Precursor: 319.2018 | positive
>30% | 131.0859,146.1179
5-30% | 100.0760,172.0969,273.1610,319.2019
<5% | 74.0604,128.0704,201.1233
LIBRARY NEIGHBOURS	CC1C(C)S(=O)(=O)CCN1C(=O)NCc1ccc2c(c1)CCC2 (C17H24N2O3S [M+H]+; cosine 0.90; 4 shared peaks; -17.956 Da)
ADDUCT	[M+H]+
FORMULA	C18H26N2O3
FRAGMENTS	146.1179 C7H16NO2+; 131.0859 C10H11+; 100.0760 C5H10NO+
GROUPS	urea, benzene ring, morpholine
SMILES	CCOCC1CN(C(=O)NCc2ccc(C3CC3)cc2)CCO1
INSTRUMENT	Bruker timsTOF Pro 2
COLLISION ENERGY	20 eV
CCS	180.5
